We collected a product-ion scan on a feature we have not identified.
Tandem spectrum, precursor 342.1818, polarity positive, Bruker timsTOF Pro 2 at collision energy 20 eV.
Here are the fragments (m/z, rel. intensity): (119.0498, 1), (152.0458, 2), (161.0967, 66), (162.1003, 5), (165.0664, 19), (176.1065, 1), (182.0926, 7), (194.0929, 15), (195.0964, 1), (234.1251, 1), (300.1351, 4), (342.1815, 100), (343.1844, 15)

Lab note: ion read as [M+H]+, so M = 342.1818 - 1.0073 = 341.1745 Da.
Taking C19H23N3O3 from the 40 candidates at 10 ppm (+1.7 ppm error, RDBE 10).
Fragments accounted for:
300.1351 C16H18N3O3+, loss of propene (C3H6)
194.0929 C9H12N3O2+, loss of C10H12O
182.0926 C8H12N3O2+, loss of C11H12O
165.0664 C8H9N2O2+, loss of C11H15NO
161.0967 C11H13O+, loss of C8H11N3O2
Fragment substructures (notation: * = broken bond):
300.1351 *n1nc(C(=O)N2CCCC2c2cccc(OC)c2)ccc1=O
194.0929 *CN(*)C(=O)c1ccc(=O)n(CCC)n1
182.0926 *N(*)C(=O)c1ccc(=O)n(CCC)n1
165.0664 *C(=O)c1ccc(=O)n(CCC)n1
Verdict: CCCn1nc(C(=O)N2CCCC2c2cccc(OC)c2)ccc1=O (formula C19H23N3O3).
